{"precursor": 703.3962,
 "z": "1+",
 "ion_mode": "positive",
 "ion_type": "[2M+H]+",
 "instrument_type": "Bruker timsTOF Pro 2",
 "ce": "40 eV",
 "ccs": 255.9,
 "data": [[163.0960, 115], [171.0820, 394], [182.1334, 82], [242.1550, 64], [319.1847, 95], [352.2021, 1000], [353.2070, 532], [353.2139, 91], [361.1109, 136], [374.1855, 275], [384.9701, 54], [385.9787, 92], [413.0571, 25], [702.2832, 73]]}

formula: C21H25N3O2
smiles: CC(C)C(NC(=O)C1CC12CCc1ccccc12)c1nc(C2CC2)no1
